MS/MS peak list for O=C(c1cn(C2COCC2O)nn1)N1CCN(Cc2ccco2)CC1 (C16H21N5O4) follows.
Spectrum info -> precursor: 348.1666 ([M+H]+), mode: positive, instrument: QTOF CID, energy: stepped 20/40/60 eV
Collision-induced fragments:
m/z:
81.034 348.167 156.067 266.126 165.103 239.127 167.119 268.140
relative abundance:
1.000 0.964 0.108 0.094 0.065 0.058 0.031 0.020
Ion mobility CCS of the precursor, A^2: 190.4
